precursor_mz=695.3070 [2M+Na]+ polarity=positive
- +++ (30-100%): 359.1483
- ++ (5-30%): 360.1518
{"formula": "C19H20N4O2", "instrument": "Bruker timsTOF Pro 2", "collision_energy": "20 eV", "ccs": "265.6"}
